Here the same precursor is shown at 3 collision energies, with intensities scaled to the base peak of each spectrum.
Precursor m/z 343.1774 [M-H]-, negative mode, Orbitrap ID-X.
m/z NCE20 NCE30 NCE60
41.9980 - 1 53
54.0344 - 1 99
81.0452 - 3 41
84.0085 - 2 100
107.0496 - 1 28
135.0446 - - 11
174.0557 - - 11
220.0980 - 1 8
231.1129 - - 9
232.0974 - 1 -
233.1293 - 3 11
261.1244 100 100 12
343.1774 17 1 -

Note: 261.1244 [C14H17N2O3-] is the top peak at low CE, replaced by 84.0085 [C3H2NO2-] once the energy is high.
Annotate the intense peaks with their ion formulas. 261.1244 C14H17N2O3-, 233.1293 C13H17N2O2-, 174.0557 C10H8NO2-, 84.0085 C3H2NO2-, 81.0452 C4H5N2-, 54.0344 C3H4N-, 41.9980 CNO-
Neutral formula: C18H24N4O3
Best-matching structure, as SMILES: Cc1cc(C(=O)NCC(O)c2ccnn2C)ccc1N1CCOCC1
